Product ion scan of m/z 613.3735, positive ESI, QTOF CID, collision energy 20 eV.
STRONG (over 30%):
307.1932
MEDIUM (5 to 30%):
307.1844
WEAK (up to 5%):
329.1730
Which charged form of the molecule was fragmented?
[2M+H]+
State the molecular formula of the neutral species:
C19H22N4
